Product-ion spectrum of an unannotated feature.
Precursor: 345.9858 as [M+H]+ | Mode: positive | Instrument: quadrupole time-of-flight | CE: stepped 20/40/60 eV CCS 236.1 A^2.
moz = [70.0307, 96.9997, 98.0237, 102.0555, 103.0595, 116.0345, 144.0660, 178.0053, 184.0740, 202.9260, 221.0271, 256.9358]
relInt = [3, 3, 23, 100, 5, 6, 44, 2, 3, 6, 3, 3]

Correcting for [M+H]+, the parent compound comes out at 345.9858 - 1.0073 = 344.9785 Da.
The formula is C11H12BrN3O3S (+0.7 ppm, RDBE 7).
So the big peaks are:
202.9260 C5H4BrN2S+, loss of C6H9NO3
102.0555 C4H8NO2+, loss of C7H5BrN2OS
98.0237 C4H4NO2+, loss of C7H9BrN2OS
70.0307 C3H4NO+, loss of C8H9BrN2O2S
Result: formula C11H12BrN3O3S, SMILES CCOC(=O)NCCc1nc(-c2sccc2Br)no1
